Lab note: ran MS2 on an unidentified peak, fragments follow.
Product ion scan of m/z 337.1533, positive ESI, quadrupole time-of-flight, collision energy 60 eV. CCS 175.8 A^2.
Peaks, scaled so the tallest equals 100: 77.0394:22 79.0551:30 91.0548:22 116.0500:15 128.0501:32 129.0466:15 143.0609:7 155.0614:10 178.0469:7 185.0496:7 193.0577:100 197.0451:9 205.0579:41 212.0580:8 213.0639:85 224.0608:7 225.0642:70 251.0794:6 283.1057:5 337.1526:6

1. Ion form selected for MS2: [M+H]+
2. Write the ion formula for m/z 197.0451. C10H6F3N+
3. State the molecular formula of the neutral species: C18H19F3N2O
4. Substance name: {2-[2-(trifluoromethyl)quinolin-4-yl]-2-azabicyclo[2.2.2]octan-4-yl}methanol
5. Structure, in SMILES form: OCC12CCC(CC1)N(c1cc(C(F)(F)F)nc3ccccc13)C2
